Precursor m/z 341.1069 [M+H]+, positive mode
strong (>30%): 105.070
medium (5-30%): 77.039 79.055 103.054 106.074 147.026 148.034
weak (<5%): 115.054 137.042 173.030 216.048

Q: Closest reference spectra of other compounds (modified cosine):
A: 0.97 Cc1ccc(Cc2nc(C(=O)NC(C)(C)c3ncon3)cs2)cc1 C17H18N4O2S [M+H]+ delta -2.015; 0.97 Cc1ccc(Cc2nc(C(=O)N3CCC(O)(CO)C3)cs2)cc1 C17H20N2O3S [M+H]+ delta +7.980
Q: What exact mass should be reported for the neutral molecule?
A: 340.0994
Q: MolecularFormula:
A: C17H16N4O2S
Q: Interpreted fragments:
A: 216.048 C12H10NOS+, 173.030 C10H7NS+, 105.070 C8H9+, 103.054 C8H7+, 79.055 C6H7+, 77.039 C6H5+
Q: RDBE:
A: 12
Q: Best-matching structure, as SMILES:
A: Cc1ccc(Cc2nc(C(=O)NC3(c4ncon4)CC3)cs2)cc1
Q: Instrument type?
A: Bruker timsTOF Pro 2
Q: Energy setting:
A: 60 eV
Q: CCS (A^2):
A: 182.8
